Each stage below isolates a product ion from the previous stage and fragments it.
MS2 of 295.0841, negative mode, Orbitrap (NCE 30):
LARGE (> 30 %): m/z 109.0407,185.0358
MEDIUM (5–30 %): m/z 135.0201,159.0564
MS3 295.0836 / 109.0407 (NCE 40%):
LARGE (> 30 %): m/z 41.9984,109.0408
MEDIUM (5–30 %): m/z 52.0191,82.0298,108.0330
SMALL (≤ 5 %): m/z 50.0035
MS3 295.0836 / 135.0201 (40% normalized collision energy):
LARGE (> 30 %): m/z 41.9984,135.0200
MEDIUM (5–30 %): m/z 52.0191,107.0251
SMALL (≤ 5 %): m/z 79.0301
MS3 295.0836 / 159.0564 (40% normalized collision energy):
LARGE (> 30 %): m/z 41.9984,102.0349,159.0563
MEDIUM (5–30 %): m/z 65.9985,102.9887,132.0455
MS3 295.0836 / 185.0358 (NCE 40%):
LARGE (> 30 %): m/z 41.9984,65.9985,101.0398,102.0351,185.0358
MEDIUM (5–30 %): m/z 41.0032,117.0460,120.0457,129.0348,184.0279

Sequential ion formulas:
C15H11N4O3-, minus C10H6N2O2 gives C5H5N2O-
C15H11N4O3-, minus C9H8N2O gives C6H3N2O2-
C15H11N4O3-, minus C6H4N2O2 gives C9H7N2O-
C15H11N4O3-, minus C5H6N2O gives C10H5N2O2-
Note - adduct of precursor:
[M-H]-
Molecular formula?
C15H12N4O3
Annotated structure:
c1(CC(=O)Nc2ccc[nH]c2=O)n[nH]c(=O)c2ccccc12
